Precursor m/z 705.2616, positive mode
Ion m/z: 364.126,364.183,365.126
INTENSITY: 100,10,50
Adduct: [2M+Na]+
Formula: C16H18F3N3O2
Rdbe: 8
Instrument: Bruker timsTOF Pro 2
Collision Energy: 20 eV
Ccs: 238.8
